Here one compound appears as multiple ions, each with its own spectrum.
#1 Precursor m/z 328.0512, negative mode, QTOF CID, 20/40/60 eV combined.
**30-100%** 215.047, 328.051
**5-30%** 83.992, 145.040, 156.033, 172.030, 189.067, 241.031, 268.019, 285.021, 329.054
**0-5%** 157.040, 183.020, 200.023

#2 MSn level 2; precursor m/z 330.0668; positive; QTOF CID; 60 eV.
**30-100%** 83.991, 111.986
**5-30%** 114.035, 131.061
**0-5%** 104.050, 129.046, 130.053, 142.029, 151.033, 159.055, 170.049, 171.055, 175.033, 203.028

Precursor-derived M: 329.0585 from 328.0512 as [M-H]-, 329.0595 from 330.0668 as [M+H]+.
Q: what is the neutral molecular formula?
C14H11N5O3S
Assigned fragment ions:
from the [M+H]+ precursor, 203.028 C10H7N2OS+; 175.033 C9H7N2S+; 111.986 C4H2NOS+; 104.050 C7H6N+; 83.991 C3H2NS+
Please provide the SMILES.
COC(=O)c1cn(-c2cccc(NC(=O)c3cscn3)c2)nn1
